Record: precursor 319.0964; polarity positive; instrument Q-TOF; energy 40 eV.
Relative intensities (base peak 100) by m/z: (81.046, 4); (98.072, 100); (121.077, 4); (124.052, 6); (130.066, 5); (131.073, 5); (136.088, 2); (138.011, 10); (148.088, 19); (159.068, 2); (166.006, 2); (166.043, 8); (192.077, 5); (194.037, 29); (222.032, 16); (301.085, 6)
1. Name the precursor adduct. [M+H]+
2. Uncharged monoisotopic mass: 318.0884
3. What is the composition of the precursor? C15H16ClN4O2+
4. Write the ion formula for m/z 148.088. C8H10N3+
5. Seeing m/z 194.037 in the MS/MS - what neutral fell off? C5H7N3O
6. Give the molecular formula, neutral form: C15H15ClN4O2
7. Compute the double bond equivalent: 10
8. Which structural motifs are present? amide; lactam; benzene ring; pyrazole; aryl chloride
9. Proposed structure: Cc1cc(NC(=O)C2CCN(c3ccc(Cl)cc3)C2=O)[nH]n1
